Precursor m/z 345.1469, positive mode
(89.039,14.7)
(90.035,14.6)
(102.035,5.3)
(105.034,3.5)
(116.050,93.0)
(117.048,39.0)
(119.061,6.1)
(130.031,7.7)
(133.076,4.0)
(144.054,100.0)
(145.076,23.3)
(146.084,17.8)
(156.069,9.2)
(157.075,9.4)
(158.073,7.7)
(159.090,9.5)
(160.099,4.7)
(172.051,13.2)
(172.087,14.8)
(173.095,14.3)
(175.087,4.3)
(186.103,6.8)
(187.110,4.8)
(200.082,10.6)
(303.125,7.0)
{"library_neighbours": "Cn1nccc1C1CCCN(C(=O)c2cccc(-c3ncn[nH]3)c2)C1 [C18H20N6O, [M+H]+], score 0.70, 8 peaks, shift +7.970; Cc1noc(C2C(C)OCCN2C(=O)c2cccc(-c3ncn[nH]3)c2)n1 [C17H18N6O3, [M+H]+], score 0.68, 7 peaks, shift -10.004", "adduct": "[M+H]+", "neutral_mass": "344.1386", "candidate_formulas": "C19H16N6O (+3.1 ppm), C21H22F2S (-4.1 ppm), C11H26ClN4O4P (+4.7 ppm); 66 CHNOPSFCl formulas within 10 ppm", "formula": "C19H16N6O", "diagnostic_ions": "105.034 = benzoyl", "smiles": "Cn1ccnc1-c1cccc(NC(=O)c2cccc(-c3ncn[nH]3)c2)c1", "instrument": "Bruker timsTOF Pro 2", "collision_energy": "60 eV", "ccs": "193.0"}
